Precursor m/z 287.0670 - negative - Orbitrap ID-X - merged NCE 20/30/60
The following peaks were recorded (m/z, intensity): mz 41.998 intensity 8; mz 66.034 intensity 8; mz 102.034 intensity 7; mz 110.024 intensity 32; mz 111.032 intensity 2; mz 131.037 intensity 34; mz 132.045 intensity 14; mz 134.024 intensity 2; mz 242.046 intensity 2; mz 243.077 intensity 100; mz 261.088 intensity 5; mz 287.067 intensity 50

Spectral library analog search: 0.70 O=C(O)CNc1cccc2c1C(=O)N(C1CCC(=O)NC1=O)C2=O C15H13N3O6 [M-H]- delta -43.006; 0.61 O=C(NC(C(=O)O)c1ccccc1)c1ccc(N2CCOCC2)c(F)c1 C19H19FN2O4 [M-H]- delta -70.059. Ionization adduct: [M-H]-. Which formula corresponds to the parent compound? C14H12N2O5. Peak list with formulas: 243.077 C13H11N2O3-; 132.045 C8H6NO-; 131.037 C8H5NO-; 110.024 C5H4NO2-; 66.034 C4H4N-. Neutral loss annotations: CO2 (carbon dioxide) to 243.077. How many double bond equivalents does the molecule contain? 10. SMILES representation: C1c2ccc(C(=O)O)cc2C(=O)N1C1CCC(=O)NC1=O.
